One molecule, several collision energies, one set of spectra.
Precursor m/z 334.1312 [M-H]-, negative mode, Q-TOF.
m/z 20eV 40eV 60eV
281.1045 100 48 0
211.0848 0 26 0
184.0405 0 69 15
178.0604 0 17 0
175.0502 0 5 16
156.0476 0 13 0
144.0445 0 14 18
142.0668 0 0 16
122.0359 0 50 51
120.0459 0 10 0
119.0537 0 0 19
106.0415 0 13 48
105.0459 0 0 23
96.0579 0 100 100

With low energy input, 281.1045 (C15H13N4O2-) is the prominent product ion; with high energy input, 96.0579 (C4H6N3-) is.
Formula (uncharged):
C18H17N5O2
What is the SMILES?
c1(NC(=O)Cc2coc(-c3ccccc3)n2)cc(C)nn1CCC#N
